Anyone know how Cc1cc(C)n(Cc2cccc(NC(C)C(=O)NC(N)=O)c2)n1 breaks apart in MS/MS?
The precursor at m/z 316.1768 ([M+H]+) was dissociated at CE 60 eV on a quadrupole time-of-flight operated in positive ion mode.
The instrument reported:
[[89.0395, 9](C7H5+) [90.0473, 15](C7H6+) [91.0552, 84](C7H7+) [105.0704, 6](C8H9+) [106.0660, 7](C7H8N+) [106.0781, 2] [107.0741, 6](C7H9N+) [115.0550, 3](C9H7+) [117.0580, 30](C8H7N+) [118.0659, 17](C8H8N+) [130.0653, 3](C9H8N+) [132.0814, 76](C9H10N+) [133.0893, 100](C9H11N+) [149.1082, 3](C9H13N2+)]
CCS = 168.8
